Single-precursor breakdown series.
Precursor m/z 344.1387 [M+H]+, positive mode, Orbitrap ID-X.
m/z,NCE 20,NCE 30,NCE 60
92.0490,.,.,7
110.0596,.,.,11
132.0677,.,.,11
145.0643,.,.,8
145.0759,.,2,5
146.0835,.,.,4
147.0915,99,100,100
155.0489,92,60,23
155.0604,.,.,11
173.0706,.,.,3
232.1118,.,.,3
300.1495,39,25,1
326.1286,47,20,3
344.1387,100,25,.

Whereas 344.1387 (C21H18N3O2+) is the most intense fragment under gentle conditions, 147.0915 (C9H11N2+) prevails under harsh ones.
Question: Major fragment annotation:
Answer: 326.1286 C21H16N3O+, 300.1495 C20H18N3+, 155.0604 C10H7N2+, 155.0489 C11H7O+, 147.0915 C9H11N2+, 132.0677 C8H8N2+
Question: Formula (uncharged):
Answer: C21H17N3O2
Question: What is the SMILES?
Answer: Cc1nc2cccc(C)n2c(=O)c1NC(=O)c1ccc2ccccc2c1
